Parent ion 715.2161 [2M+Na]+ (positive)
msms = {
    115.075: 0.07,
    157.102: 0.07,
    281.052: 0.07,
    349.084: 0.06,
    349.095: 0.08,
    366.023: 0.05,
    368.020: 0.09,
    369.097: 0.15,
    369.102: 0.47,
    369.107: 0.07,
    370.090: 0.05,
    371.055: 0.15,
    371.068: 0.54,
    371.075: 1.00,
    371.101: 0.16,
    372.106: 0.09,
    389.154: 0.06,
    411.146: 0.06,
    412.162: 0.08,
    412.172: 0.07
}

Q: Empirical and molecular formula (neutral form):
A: C15H23ClN2O3S
Q: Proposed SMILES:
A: c1c(C)c(C)cc(C(=O)NCCCN(CC)S(C)(=O)=O)c1Cl
Q: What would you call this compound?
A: 2-chloro-N-[3-(N-ethylmethanesulfonamido)propyl]-4,5-dimethylbenzamide
Q: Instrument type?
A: Bruker timsTOF Pro 2
Q: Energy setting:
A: 40 eV
Q: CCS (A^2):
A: 253.4
